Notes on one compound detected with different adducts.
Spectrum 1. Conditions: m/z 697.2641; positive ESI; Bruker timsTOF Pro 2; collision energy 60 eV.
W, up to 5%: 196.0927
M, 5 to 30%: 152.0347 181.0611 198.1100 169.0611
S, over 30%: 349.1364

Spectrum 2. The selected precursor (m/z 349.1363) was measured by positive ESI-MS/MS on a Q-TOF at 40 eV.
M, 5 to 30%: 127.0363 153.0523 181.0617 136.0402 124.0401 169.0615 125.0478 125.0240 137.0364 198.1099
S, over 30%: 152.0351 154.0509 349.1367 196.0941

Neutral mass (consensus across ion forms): 348.1284 from 697.2641 as [2M+H]+, 348.1290 from 349.1363 as [M+H]+
FORMULA: C18H18F2N2O3
FRAGMENTS: from the [M+H]+ precursor, 196.0941 C11H12F2N+, 154.0509 C7H8NO3+, 153.0523 C9H7F2+, 152.0351 C7H6NO3+, 127.0363 C7H5F2+
SMILES: c1(CC2CCCN2C(=O)c2c[nH]c(=O)cc2OC)cc(F)ccc1F
